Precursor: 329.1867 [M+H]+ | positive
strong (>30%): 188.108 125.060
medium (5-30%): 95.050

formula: C19H24N2O3
precursor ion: C19H25N2O3+
fragments: 188.108 C12H14NO+; 125.060 C7H9O2+; 95.050 C6H7O+
name: 1-[3-(1-{[1-(furan-2-yl)-2-methoxyethyl]amino}ethyl)phenyl]pyrrolidin-2-one
smiles: COCC(NC(C)c1cccc(N2CCCC2=O)c1)c1ccco1
instrument: Bruker timsTOF Pro 2
collision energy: 20 eV
ccs: 178.8
